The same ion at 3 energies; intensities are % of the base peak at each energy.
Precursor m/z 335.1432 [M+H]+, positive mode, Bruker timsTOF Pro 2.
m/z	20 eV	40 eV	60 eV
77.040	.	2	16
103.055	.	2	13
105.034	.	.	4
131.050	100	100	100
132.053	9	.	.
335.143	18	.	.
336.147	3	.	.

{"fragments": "131.050 C9H7O+; 103.055 C8H7+; 77.040 C6H5+", "formula": "C17H22N2O3S", "smiles": "O=S(=O)(C1CC1)N1CCCN(Cc2cc3ccccc3o2)CC1"}
